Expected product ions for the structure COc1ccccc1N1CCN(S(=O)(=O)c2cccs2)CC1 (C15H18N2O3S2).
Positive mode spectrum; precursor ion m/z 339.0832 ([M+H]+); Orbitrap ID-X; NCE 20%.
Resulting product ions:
mass/charge intensity %  Annotation
   150.0912          15    C9H12NO+
   191.1177           3  C11H15N2O+
   192.1255          46  C11H16N2O+
   339.0827         100 C15H19N2O3S2+
